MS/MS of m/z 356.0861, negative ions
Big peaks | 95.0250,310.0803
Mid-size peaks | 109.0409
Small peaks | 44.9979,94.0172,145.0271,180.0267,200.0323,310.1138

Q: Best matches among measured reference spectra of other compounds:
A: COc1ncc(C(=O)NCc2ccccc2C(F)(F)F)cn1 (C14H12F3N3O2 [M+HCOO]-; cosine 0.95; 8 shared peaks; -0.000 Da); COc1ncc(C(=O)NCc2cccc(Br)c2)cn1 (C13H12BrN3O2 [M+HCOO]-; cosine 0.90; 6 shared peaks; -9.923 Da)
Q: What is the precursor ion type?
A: [M+HCOO]-
Q: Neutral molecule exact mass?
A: 311.0882
Q: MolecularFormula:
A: C14H12F3N3O2
Q: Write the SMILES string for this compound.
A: COc1ncc(C(=O)NCc2ccc(C(F)(F)F)cc2)cn1
Q: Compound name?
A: 2-METHOXY-N-{[4-(TRIFLUOROMETHYL)PHENYL]METHYL}PYRIMIDINE-5-CARBOXAMIDE
Q: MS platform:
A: Orbitrap ID-X
Q: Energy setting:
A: merged NCE 15/20/60
